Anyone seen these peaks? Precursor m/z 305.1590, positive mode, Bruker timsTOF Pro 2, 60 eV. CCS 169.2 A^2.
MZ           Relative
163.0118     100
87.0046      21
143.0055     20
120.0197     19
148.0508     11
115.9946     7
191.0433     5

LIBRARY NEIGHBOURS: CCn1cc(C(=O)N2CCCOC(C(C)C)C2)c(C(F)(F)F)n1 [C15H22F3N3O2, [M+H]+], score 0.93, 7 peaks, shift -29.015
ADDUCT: [M+H]+
CANDIDATE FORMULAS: C13H19F3N4O (+2.1 ppm), C15H20N4O3 (-6.0 ppm), C13H25ClN4S (+9.5 ppm); 23 CHNOPSFCl formulas within 10 ppm
FORMULA: C13H19F3N4O
SMILES: CCn1cc(C(=O)N2CCNC(C)(C)C2)c(C(F)(F)F)n1
